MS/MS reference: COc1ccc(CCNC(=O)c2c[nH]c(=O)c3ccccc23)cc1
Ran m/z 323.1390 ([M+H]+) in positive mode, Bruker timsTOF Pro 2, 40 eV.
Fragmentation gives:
• 77.0391:47 "C6H5+"
• 79.0545:126 "C6H7+"
• 89.0389:66 "C7H5+"
• 103.0547:86 "C8H7+"
• 105.0706:350 "C8H9+"
• 116.0498:29 "C8H6N+"
• 117.0333:24 "C8H5O+"
• 120.0576:109 "C8H8O+"
• 128.0499:33 "C9H6N+"
• 135.0812:663 "C9H11O+"
• 144.0453:233 "C9H6NO+"
• 145.0529:114 "C9H7NO+"
• 172.0401:1000 "C10H6NO2+"
